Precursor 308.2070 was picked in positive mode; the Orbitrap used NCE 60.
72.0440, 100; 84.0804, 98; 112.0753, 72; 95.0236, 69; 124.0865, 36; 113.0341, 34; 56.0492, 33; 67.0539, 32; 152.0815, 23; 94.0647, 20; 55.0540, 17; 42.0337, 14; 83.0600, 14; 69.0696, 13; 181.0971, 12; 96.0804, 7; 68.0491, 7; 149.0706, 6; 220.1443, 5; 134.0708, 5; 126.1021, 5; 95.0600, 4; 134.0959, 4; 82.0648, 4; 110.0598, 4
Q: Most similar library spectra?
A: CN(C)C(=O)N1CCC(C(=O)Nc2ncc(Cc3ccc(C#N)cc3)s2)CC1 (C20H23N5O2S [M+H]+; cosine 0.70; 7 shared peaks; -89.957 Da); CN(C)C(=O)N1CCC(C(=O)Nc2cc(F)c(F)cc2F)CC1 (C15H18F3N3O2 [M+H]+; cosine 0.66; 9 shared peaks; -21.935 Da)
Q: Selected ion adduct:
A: [M+H]+
Q: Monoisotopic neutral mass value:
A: 307.2008
Q: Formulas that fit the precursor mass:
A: C10H26ClN9 (-0.8 ppm), C15H33NOS2 (-2.1 ppm), C15H25N5O2 (-3.6 ppm), C13H24F3N5 (+4.4 ppm); 5 CHNOPSFCl formulas within 5 ppm
Q: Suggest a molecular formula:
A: C15H25N5O2
Q: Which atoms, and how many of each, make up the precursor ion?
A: C15H26N5O2+
Q: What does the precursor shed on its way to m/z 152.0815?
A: C8H16N2O
Q: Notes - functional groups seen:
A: amide; urea; piperidine; pyrazole
Q: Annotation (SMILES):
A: CCc1nn(C)cc1NC(=O)C1CCN(C(=O)N(C)C)CC1
Q: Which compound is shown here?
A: N4-(3-ethyl-1-methyl-1H-pyrazol-4-yl)-N1,N1-dimethylpiperidine-1,4-dicarboxamide
